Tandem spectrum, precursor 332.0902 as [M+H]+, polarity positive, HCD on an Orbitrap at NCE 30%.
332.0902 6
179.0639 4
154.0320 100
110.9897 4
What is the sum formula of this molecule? C15H14ClN5O2
Groups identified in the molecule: aniline nitrogen; benzene ring; imidazole; pyrimidine; aryl chloride
Putative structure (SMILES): Cc1c(Cl)cccc1N1CCn2c1nc1c2c(=O)[nH]c(=O)n1C
